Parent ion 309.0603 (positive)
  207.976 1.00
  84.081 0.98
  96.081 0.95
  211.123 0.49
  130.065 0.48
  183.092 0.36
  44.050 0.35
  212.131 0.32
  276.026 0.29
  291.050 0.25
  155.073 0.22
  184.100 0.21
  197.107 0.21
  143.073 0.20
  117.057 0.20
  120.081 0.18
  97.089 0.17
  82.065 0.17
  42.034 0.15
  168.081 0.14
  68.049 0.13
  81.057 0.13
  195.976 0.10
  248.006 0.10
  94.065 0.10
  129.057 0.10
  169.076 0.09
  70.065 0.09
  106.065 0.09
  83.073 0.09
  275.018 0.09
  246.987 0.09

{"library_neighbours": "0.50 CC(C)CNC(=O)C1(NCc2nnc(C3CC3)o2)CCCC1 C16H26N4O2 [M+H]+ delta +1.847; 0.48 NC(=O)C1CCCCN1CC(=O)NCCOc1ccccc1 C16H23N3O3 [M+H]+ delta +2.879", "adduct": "[M+H]+", "formula": "C14H17BrN2O", "fragments": "211.123 C14H15N2+, 207.976 C9H7BrN+, 130.065 C9H8N+, 96.081 C6H10N+, 84.081 C5H10N+", "diagnostic_ions": "130.065 = indolylmethyl (quinolinium)", "groups": "alcohol; tertiary amine; benzene ring; indole; pyrrolidine; aryl bromide", "smiles": "CN1CCCC1C(O)c1c[nH]c2ccc(Br)cc12", "instrument": "Orbitrap ID-X", "collision_energy": "NCE 60"}
